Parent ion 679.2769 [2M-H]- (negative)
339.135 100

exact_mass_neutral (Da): 340.1423. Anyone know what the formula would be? C19H20N2O4. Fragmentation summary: 339.135 C19H19N2O4-. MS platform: Bruker timsTOF Pro 2. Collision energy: 20 eV. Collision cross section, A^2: 258.0.
